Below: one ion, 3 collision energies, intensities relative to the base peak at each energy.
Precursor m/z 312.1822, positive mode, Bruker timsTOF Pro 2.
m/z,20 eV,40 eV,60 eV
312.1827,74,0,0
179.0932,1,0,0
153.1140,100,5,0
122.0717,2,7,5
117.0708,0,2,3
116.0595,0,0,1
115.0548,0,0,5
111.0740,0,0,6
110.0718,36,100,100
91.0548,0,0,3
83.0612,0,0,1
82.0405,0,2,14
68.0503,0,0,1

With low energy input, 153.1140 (C7H13N4+) is the prominent product ion; with high energy input, 110.0718 (C5H8N3+) is.
{"adduct": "[M+H]+", "formula": "C17H21N5O", "smiles": "C=C(CNC(=O)N(C)Cc1nnc2n1CCC2)c1ccccc1"}
